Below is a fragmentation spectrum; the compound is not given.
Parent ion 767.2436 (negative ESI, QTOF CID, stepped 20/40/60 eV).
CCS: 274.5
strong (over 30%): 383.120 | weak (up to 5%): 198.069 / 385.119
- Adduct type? [2M-H]-
- Assigned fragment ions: 198.069 C11H8N3O-
- What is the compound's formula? C19H20N4O3S
- Please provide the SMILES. CCNS(=O)(=O)c1cccc(C(=O)Nc2cccc(Cn3ccnc3)c2)c1
